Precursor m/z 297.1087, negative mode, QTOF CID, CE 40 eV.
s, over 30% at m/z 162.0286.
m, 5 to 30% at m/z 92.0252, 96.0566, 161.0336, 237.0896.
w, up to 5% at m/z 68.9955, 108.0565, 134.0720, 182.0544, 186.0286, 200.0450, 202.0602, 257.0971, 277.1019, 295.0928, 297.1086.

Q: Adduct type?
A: [M-H]-
Q: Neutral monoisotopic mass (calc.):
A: 298.1154
Q: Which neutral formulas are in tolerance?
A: C12H13F3N6 (+2.0 ppm), C13H24ClFO2S (-3.3 ppm), C15H20FO3P (+8.6 ppm); 35 CHNOPSFCl formulas within 10 ppm
Q: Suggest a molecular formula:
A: C12H13F3N6
Q: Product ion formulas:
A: 237.0896 C12H9N6-, 202.0602 C8H7F3N3-, 200.0450 C8H5F3N3-, 182.0544 C8H6F2N3-, 162.0286 C5H3F3N3-, 161.0336 C6H4F3N2-, 96.0566 C4H6N3-, 92.0252 C4H2N3-
Q: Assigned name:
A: N-{3-methyl-5H,6H,7H,8H-[1,2,4]triazolo[4,3-a]pyridin-6-yl}-4-(trifluoromethyl)pyrimidin-2-amine
Q: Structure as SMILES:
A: Cc1nnc2n1CC(Nc1nccc(C(F)(F)F)n1)CC2
